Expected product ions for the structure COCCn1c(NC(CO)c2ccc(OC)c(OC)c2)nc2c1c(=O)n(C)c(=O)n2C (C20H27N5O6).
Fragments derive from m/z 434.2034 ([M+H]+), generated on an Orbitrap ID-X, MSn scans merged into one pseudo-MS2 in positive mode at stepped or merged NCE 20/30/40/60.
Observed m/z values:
MAJOR (above 30% of base peak): 91.054, 95.049, 121.065, 149.060, 181.086 | MODERATE (5-30%): 65.039, 78.046, 137.060, 138.068, 139.075, 196.083, 254.125
